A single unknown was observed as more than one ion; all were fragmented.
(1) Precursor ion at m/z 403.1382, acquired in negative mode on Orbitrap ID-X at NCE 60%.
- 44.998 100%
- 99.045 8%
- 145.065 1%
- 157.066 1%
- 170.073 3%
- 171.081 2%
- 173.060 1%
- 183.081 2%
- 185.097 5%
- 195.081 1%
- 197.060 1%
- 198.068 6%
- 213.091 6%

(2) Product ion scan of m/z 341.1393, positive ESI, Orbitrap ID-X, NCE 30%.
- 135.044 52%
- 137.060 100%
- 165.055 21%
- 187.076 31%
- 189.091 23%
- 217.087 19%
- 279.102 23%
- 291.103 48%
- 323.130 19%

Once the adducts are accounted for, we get 358.1400 from 403.1382 as [M+HCOO]-, 358.1426 from 341.1393 as [M+H-H2O]+.
formula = C20H22O6
fragments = from the [M+HCOO]- precursor, 213.091 C14H13O2-, 198.068 C13H10O2-, 185.097 C13H13O-, 99.045 C5H7O2-, 44.998 CHO2-
class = Fatty acid esters
np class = Terpenoids > Sesquiterpenoids > Guaiane sesquiterpenoids
smiles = C=C1C(=O)OC2C3C(C)=CC(=O)C3=C(C)C(OC(=O)C(C)=CC)C(O)C12
name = Deoxypumilin
reported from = Blainvillea acmella
